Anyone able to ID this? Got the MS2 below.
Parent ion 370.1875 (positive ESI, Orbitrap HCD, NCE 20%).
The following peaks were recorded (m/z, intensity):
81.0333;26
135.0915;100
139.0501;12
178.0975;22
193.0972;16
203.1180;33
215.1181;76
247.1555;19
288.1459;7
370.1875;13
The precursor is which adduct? [M+H]+. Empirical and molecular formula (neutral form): C19H23N5O3. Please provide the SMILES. COc1nn(C)cc1C(=O)N(Cc1ccco1)Cc1nn(C)c2c1CCC2.
